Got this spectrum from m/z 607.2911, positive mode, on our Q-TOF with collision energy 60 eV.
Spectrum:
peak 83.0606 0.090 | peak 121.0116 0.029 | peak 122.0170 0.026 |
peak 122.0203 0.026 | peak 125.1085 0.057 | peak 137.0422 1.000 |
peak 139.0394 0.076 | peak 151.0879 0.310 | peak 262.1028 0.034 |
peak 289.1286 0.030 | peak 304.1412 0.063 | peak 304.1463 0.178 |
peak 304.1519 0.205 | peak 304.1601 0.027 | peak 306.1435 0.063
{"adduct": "[2M+H]+", "formula": "C16H21N3OS", "smiles": "CSc1ccc(CNC(=O)c2c(C)n[nH]c2C(C)C)cc1"}
